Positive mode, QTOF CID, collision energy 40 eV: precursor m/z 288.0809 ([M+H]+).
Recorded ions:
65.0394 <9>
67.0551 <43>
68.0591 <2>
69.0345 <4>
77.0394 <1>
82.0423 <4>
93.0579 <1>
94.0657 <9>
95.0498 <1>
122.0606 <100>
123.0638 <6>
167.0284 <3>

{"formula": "C14H13N3O2S", "smiles": "c12ncn(Cc3ncc(C4CC4)o3)c(=O)c1scc2C"}
